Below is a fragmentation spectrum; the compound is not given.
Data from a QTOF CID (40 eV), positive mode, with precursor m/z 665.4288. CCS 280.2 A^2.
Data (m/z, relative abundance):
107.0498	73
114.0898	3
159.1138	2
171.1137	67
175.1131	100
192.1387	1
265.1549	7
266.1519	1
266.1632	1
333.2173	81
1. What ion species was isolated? [2M+H]+
2. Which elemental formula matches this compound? C19H28N2O3
3. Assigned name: 1-{[4-(cyclopentyloxy)phenyl]methyl}-3-(4-hydroxycyclohexyl)urea
4. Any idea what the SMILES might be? O=C(NCc1ccc(OC2CCCC2)cc1)NC1CCC(O)CC1
